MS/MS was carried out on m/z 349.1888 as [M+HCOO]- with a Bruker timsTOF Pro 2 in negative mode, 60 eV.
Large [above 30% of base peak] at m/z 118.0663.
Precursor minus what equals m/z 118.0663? C9H17N3O4. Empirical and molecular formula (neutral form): C16H24N4O2. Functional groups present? urea; benzene ring. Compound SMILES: CC(NC(=O)NC1CCCCC1)c1ccc(NC(N)=O)cc1.
